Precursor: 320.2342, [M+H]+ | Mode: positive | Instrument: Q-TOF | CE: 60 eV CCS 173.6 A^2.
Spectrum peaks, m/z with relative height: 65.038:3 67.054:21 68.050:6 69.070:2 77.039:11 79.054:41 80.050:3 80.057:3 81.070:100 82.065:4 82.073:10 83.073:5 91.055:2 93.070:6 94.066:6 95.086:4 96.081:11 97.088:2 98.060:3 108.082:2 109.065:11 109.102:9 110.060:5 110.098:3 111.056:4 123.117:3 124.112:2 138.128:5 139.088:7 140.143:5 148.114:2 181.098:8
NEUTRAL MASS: 319.2260
FORMULA: C18H29N3O2
SMILES: Cc1noc(C)c1CCCNC(=O)N1CC(C)C2CCCCC21
